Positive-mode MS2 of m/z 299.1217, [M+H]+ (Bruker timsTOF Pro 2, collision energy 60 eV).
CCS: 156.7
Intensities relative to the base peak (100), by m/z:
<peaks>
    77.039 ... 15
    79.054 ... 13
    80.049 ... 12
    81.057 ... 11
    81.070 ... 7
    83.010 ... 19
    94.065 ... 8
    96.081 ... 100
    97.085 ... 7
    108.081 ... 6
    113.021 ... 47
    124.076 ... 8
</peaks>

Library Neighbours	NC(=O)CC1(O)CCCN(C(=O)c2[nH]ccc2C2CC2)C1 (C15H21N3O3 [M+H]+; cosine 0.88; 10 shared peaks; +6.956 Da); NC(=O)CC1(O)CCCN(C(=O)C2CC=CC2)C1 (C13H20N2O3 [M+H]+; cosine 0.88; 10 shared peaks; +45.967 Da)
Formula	C11H17F3N2O4
Precursor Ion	C11H18F3N2O4+
Groups	amide; alcohol; piperidine; trifluoromethyl
Smiles	NC(=O)CC1(O)CCCN(C(=O)COCC(F)(F)F)C1
